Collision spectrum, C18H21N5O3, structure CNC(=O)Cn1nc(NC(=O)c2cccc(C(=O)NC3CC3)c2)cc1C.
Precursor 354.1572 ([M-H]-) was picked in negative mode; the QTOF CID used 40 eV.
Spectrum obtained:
(81.046 : 13) C4H5N2-, (102.035 : 7) C7H4N-, (120.045 : 38) C7H6NO-, (122.035 : 31) C5H4N3O-, (134.038 : 4), (144.032 : 8), (145.041 : 14) C8H5N2O-, (160.076 : 15) C10H10NO-, (174.043 : 22), (185.071 : 6) C11H9N2O-, (199.076 : 54), (203.083 : 11) C11H11N2O2-, (214.098 : 5) C12H12N3O-, (226.096 : 4), (228.078 : 100) C12H10N3O2-, (266.080 : 4), (268.097 : 15), (281.104 : 16) C15H13N4O2-, (283.121 : 23) C15H15N4O2-, (295.120 : 9) C16H15N4O2-
